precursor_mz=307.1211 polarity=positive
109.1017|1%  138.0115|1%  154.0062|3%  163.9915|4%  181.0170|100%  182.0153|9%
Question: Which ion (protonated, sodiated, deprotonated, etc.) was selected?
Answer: [M+H]+
Question: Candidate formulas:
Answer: C16H19ClN2O2 (+1.0 ppm), C11H19ClF4N2O (+5.3 ppm), C10H19F4N2O2P (+5.9 ppm); 47 CHNOPSFCl formulas within 10 ppm
Question: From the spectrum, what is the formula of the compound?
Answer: C16H19ClN2O2
Question: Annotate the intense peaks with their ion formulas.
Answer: 181.0170 C8H6ClN2O+; 163.9915 C8H3ClNO+
Question: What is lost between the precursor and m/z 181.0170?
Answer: C8H14O
Question: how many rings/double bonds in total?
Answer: 8
Question: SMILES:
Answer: CC1CCC(O)(Cn2cnc3cc(Cl)ccc3c2=O)CC1
Question: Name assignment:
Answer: 7-chloro-3-[(1-hydroxy-4-methylcyclohexyl)methyl]-3,4-dihydroquinazolin-4-one
Question: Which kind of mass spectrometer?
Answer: Bruker timsTOF Pro 2
Question: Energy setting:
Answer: 40 eV
Question: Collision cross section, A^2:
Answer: 171.9
